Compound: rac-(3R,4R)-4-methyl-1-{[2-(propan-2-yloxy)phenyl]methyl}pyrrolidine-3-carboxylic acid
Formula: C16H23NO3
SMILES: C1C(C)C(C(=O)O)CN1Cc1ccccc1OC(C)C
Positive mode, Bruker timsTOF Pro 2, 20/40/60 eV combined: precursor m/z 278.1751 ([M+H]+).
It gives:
77.040	199
79.055	102
91.055	31
107.050	999
149.097	523
278.176	170
CCS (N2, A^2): 162.6
